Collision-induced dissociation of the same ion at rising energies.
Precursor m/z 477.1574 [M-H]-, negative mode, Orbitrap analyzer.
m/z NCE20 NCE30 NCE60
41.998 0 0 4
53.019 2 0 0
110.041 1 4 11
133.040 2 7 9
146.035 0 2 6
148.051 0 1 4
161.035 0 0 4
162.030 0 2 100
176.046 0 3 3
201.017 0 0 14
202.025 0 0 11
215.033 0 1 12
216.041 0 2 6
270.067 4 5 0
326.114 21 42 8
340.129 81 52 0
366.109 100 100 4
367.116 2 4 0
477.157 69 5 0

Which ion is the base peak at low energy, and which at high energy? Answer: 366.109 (C19H16N3O5-) and 162.030 (C7H4N3O2-), respectively.
Note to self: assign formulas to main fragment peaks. 366.109 C19H16N3O5-, 340.129 C18H18N3O4-, 326.114 C17H16N3O4-, 215.033 C10H5N3O3-, 202.025 C9H4N3O3-, 201.017 C9H3N3O3-, 162.030 C7H4N3O2-, 110.041 C6H5FN-
What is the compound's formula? C25H23FN4O5
SMILES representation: COc1ccc(CCn2c(=O)c3ncccc3n(CC(=O)Nc3ccc(F)cc3)c2=O)cc1OC
